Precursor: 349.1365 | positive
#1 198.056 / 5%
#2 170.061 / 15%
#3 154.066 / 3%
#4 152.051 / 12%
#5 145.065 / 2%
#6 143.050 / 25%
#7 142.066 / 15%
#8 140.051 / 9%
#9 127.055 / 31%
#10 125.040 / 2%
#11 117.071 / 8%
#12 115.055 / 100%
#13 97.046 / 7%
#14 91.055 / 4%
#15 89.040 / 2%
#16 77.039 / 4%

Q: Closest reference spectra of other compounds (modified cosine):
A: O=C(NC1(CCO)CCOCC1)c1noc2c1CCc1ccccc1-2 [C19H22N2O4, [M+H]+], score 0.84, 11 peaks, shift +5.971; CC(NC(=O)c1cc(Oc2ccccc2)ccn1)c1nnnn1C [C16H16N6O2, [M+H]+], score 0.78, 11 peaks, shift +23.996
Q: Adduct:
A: [M+H]+
Q: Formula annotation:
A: C18H18F2N2O3
Q: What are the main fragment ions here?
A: 143.050 C7H8FO2+; 142.066 C7H9FNO+; 140.051 C7H7FNO+; 117.071 C6H10FO+; 115.055 C6H8FO+; 97.046 C3H7F2O+; 91.055 C4H8FO+; 77.039 C3H6FO+
Q: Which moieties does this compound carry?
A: amide, alcohol, benzene ring
Q: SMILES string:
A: O=C(NC1CCCC(F)(F)C1O)c1noc2c1CCc1ccccc1-2
Q: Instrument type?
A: Bruker timsTOF Pro 2
Q: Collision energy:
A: 60 eV
Q: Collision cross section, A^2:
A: 180.1
